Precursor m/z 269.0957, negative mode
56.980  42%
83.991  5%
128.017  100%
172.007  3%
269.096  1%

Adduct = [M-H]-
Formula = C12H18N2O3S
Rdbe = 5
Groups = amide, alcohol, thiazole
Smiles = CC(O)c1ncc(C(=O)NC2(C)CCOCC2)s1
Instrument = Orbitrap ID-X
Collision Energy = NCE 30%
